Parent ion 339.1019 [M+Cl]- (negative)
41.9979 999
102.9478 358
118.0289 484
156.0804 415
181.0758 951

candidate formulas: C18H16N4O (+0.3 ppm), C10H18ClFN8 (-0.7 ppm), C11H22F2O7 (-2.8 ppm), C13H16F4N4 (+4.6 ppm); 18 CHNOPSFCl formulas within 5 ppm
formula: C18H16N4O
diagnostic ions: 41.9979 = cyanate
rdbe: 13
groups: amide, benzene ring, pyridine
smiles: O=C(NN=Cc1cccnc1)c1cc2cc(C)ccc2nc1C
instrument: Orbitrap ID-X
collision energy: 60% (normalized)
